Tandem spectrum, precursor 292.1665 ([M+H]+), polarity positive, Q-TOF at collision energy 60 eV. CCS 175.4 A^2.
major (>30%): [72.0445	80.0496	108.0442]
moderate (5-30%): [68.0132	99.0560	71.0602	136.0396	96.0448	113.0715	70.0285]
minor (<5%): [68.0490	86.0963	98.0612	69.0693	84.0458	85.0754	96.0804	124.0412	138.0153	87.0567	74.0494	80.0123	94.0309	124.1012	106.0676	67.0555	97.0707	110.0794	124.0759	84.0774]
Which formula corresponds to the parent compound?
C15H21N3O3
What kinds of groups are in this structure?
amide; lactam; piperazine
Structure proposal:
CC(C)CC1C(=O)NCCN1C(=O)c1cc(C2CC2)no1
